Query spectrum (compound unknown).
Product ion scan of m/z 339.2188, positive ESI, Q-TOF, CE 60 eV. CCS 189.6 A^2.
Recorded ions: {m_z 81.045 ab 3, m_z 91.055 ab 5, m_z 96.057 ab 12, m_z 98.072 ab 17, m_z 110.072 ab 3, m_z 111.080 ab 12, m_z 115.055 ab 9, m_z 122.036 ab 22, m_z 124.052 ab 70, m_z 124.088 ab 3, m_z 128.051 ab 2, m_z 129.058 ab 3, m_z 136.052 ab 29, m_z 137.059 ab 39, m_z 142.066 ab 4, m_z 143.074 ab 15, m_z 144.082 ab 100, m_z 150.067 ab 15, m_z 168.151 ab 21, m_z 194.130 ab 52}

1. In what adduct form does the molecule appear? [M+H]+
2. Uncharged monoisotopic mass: 338.2107
3. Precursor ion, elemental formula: C20H27N4O+
4. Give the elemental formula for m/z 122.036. C5H4N3O+
5. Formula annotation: C20H26N4O
6. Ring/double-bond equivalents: 10
7. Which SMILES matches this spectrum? Cc1cccc2[nH]cc(CC(=O)Nc3cc(CCC(C)C)nn3C)c12
